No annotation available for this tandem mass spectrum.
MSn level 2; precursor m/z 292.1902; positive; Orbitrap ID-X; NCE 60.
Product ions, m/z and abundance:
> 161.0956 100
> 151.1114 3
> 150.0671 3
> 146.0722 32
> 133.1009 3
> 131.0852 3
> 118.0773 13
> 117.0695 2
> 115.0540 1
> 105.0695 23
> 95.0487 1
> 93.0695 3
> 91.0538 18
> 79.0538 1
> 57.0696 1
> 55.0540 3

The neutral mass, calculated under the [M+H]+ assumption, is 292.1902 - 1.0073 = 291.1829 Da.
6 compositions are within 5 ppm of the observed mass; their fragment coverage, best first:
C17H25NO3 -1.8 ppm, 100%
C10H22FN7O2 +3.5 ppm, 76%
C11H26N5O2P +1.8 ppm, 6%
Highest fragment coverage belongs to C17H25NO3, which deviates by -1.8 ppm and has RDBE 6.
My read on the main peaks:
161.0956 C11H13O+, loss of C6H13NO2
146.0722 C10H10O+, loss of C7H16NO2
131.0852 C10H11+, loss of C7H15NO3
118.0773 C9H10+, loss of C8H16NO3
Bond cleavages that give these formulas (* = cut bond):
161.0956 *C(=O)c1ccc(C(C)(C)C)cc1
131.0852 *c1ccc(C(C)(C)C)cc1
The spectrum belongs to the C17H25NO3 compound CC(C)CC(NC(=O)c1ccc(C(C)(C)C)cc1)C(=O)O.
